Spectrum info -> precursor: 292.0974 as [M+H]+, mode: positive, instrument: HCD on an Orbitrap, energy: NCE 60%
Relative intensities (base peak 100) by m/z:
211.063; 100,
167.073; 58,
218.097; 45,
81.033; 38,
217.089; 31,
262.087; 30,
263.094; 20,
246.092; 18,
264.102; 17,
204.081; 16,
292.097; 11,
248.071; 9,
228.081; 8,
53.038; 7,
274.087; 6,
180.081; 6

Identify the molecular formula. C18H13NO3
Best-matching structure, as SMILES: O=C(O)c1c2c(nc3ccccc13)C(=Cc1ccco1)CC2
